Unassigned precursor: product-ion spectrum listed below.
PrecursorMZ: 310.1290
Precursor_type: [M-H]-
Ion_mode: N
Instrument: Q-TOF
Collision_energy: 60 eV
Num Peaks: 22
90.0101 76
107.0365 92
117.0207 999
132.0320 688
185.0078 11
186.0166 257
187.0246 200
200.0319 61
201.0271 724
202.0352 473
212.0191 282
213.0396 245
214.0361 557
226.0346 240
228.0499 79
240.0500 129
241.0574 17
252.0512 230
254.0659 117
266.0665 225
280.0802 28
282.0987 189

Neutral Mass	311.1358
Precursor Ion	C14H15F3N5-
Fragments	252.0512 C10H5F3N5-, 226.0346 C8H3F3N5-, 214.0361 C7H3F3N5-, 213.0396 C8H4F3N4-, 212.0191 C7HF3N5-, 202.0352 C6H3F3N5-, 132.0320 C5H2N5-, 117.0207 C5HN4-
Formula	C14H16F3N5
Rdbe	8
Groups	pyrrolidine; imidazole; pyrimidine; trifluoromethyl
Smiles	FC(F)(F)c1nc(N2CCCC2C2CCC2)c2nc[nH]c2n1
